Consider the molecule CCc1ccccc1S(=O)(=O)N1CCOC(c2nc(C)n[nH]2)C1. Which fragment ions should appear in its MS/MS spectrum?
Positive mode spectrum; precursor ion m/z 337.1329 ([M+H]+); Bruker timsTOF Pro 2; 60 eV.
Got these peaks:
77.0397 78 C6H5+
79.0552 57 C6H7+
84.0566 16 C3H6N3+
96.0562 11 C4H6N3+
97.0645 14
103.0551 64 C8H7+
105.0707 100 C8H9+
108.0564 12 C5H6N3+
110.0723 42 C5H8N3+
112.0511 15 C4H6N3O+
113.0594 6
137.0831 96 C6H9N4+
